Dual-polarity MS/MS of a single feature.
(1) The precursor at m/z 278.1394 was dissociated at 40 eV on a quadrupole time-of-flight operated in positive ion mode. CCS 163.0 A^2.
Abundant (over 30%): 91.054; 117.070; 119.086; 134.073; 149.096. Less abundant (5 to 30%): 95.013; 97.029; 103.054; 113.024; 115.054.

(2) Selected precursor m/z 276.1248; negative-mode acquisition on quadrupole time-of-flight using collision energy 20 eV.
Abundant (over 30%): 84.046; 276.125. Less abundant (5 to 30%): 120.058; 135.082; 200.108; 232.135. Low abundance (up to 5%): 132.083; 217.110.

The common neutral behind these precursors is 277.1321 from 278.1394 as [M+H]+; 277.1321 from 276.1248 as [M-H]-.
Question: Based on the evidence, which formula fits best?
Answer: C15H19NO4
Question: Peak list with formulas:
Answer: from the [M+H]+ precursor, 149.096 C10H13O+; 134.073 C9H10O+; 119.086 C9H11+; 117.070 C9H9+; 91.054 C7H7+
Question: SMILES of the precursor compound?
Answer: COc1ccc(C)cc1CCNC(=O)C1(C(=O)O)CC1
